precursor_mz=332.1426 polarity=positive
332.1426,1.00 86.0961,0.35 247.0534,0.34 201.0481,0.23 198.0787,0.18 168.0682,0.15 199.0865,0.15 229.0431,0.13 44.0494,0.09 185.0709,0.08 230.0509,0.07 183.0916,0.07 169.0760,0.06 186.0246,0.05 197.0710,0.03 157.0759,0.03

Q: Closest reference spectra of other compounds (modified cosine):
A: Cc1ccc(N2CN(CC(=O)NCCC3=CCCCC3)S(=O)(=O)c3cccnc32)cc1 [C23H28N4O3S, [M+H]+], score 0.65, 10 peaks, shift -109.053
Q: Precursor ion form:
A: [M+H]+
Q: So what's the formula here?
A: C17H21N3O2S
Q: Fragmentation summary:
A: 247.0534 C12H11N2O2S+, 229.0431 C12H9N2OS+, 201.0481 C11H9N2S+, 168.0682 C11H8N2+, 86.0961 C5H12N+
Q: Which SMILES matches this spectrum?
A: CCCCN1CN(c2ccc(C)cc2)c2ncccc2S1(=O)=O
Q: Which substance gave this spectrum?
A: 2-BUTYL-4-(4-METHYLPHENYL)-3,4-DIHYDRO-2H-PYRIDO[2,3-E][1,2,4]THIADIAZINE 1,1-DIOXIDE
Q: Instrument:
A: Orbitrap ID-X
Q: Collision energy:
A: stepped or merged NCE 20/30/60
